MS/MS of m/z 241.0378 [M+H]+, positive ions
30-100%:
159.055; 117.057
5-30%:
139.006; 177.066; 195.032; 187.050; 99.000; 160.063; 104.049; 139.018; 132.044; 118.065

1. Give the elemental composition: C10H9ClN2O3
2. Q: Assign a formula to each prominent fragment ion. 195.032 C9H8ClN2O+, 187.050 C10H7N2O2+, 177.066 C9H9N2O2+, 160.063 C9H8N2O+, 159.055 C9H7N2O+, 139.006 C6H4ClN2+, 117.057 C8H7N+, 104.049 C7H6N+
3. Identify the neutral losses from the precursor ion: CH2O2 (formic acid (or H2O + CO)) to 195.032
4. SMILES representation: O=C(O)c1ccc(Cl)c(N2CCNC2=O)c1
5. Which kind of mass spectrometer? Orbitrap ID-X
6. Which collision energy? NCE 60%
